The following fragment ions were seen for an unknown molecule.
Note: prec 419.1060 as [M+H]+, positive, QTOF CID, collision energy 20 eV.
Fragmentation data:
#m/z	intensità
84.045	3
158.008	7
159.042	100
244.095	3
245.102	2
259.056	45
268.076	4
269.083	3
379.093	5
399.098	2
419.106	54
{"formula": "C18H18F4N2O3S", "smiles": "O=S(=O)(c1cc(NCc2ccccc2C(F)(F)F)ccc1F)N1CCOCC1"}
